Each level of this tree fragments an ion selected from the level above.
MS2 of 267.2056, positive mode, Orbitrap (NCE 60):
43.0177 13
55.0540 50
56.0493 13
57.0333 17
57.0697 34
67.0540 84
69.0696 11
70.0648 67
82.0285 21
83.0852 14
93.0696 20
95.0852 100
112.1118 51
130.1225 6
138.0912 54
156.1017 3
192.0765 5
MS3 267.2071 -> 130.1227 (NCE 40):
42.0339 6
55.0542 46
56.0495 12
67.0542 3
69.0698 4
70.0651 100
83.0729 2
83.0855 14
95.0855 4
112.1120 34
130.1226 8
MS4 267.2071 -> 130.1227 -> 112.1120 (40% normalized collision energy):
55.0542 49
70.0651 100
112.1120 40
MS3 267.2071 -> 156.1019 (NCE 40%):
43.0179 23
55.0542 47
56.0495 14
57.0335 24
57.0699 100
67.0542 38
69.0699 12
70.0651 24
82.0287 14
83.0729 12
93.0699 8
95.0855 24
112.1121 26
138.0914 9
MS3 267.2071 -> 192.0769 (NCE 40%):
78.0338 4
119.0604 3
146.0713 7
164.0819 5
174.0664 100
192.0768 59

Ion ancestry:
C15H27N2O2+ -(C8H11NO)-> C7H16NO+ -(H2O)-> C7H14N+
C15H27N2O2+ -(C7H13N)-> C8H14NO2+
What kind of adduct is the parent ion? [M+H]+. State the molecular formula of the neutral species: C15H26N2O2. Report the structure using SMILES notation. CC1(C)CN(C(=O)NCC2=CCCCC2)CCC1O.
